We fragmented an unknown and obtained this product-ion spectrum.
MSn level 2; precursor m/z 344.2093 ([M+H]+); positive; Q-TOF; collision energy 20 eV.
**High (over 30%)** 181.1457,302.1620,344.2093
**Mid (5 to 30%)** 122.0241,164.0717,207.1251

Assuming [M+H]+, what neutral mass results? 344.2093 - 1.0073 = 343.2020 Da.
Formula: C18H25N5O2, +3.5 ppm, RDBE 9 (one of 27 candidates at 10 ppm).
The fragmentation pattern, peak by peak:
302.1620 C15H20N5O2+, loss of propene (C3H6)
207.1251 C10H15N4O+, loss of C8H11NO
181.1457 C9H17N4+, loss of C9H9NO2
164.0717 C9H10NO2+, loss of C9H16N4
122.0241 C6H4NO2+, loss of C12H22N4
Assign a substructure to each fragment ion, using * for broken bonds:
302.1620 *Oc1ccc(C(=O)N2CCC(c3nncn3CC)CC2)cn1
207.1251 *C(=O)N1CCC(c2nncn2CC)CC1
181.1457 *N1CCC(c2nncn2CC)CC1
164.0717 *C(=O)c1ccc(OC(C)C)nc1
We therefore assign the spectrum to CCn1cnnc1C1CCN(C(=O)c2ccc(OC(C)C)nc2)CC1, a compound of formula C18H25N5O2.
